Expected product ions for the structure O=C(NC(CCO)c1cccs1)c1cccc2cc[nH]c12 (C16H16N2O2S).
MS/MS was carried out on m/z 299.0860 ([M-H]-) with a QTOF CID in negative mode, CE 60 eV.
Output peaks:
dominant	116.051 [C8H6N-] 141.046 [C9H5N2-]
intermediate	114.035 [C8H4N-] 82.996 [C4H3S-] 115.042 [C8H5N-]
minor	85.012 [C4H5S-] 159.058 [C9H7N2O-] 158.060 [C10H8NO-]
